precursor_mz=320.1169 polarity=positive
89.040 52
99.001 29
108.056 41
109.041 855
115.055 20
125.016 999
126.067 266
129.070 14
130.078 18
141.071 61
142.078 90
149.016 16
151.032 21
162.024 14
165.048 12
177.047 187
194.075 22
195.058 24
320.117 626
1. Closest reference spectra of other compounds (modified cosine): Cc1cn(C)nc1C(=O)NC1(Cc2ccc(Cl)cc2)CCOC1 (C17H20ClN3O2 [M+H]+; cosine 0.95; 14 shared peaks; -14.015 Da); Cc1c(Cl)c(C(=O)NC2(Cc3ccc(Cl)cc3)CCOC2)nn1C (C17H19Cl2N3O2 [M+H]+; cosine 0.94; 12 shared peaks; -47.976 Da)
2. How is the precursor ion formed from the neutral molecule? [M+H]+
3. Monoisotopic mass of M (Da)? 319.1088
4. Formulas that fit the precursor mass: C16H18ClN3O2 (+2.7 ppm), C11H24ClFNO4P (-6.0 ppm), C12H22N3O3PS (-7.3 ppm), C8H19F2N5O4S (-9.3 ppm); 55 CHNOPSFCl formulas within 10 ppm
5. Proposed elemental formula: C16H18ClN3O2
6. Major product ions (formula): 177.047 C11H10Cl+; 142.078 C11H10+; 141.071 C11H9+; 126.067 C5H8N3O+; 125.016 C7H6Cl+
7. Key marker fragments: 125.016 = chlorobenzyl
8. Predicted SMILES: Cc1cc(C(=O)NC2(Cc3ccc(Cl)cc3)CCOC2)[nH]n1
9. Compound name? N-{3-[(4-chlorophenyl)methyl]oxolan-3-yl}-3-methyl-1H-pyrazole-5-carboxamide
10. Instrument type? Bruker timsTOF Pro 2
11. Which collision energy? 20/40/60 eV combined
12. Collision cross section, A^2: 172.3
